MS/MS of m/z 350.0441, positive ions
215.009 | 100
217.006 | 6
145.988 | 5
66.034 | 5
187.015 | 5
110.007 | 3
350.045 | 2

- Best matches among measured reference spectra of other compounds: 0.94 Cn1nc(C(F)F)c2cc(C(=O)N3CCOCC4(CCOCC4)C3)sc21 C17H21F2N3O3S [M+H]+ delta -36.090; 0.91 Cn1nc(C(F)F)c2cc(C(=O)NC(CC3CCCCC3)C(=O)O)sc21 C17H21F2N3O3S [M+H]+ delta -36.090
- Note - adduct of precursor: [M+H]+
- Possible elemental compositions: C17H8ClN5O2 (+0.5 ppm), C12H13F2N3O3S2 (+0.5 ppm), C9H14F3N3O4S2 (-2.7 ppm), C9H6F3N7O5 (-4.1 ppm), C8H11ClF3N5O5 (-9.3 ppm); 116 CHNOPSFCl formulas within 10 ppm
- Which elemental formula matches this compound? C12H13F2N3O3S2
- Interpreted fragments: 215.009 C8H5F2N2OS+, 66.034 C4H4N+
- Can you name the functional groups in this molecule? amide, sulfone, thiophene, pyrazole
- Give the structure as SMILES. Cn1nc(C(F)F)c2cc(C(=O)NC3CCS(=O)(=O)C3)sc21
- MS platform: Bruker timsTOF Pro 2
- Collision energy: stepped 20/40/60 eV
- CCS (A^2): 178.5
